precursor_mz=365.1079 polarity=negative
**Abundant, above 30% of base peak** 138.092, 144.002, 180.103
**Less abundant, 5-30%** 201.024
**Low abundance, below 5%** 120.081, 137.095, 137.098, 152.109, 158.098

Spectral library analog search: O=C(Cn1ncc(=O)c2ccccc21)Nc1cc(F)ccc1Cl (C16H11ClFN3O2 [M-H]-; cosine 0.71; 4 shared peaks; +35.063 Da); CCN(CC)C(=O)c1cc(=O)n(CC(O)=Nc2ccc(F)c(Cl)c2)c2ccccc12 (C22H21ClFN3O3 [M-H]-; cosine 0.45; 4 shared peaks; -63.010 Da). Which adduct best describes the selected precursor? [M-H]-. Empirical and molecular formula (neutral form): C18H20ClFN2O3. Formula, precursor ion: C18H19ClFN2O3-. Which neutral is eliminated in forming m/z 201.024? C10H12O2. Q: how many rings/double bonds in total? 9. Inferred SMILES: O=C(CN1C(=O)CC2(CCCCC2)CC1=O)Nc1ccc(F)c(Cl)c1. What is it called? N-(3-chloro-4-fluorophenyl)-2-{2,4-dioxo-3-azaspiro[5.5]undecan-3-yl}acetamide. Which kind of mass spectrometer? Bruker timsTOF Pro 2. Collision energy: 60 eV. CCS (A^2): 186.2.
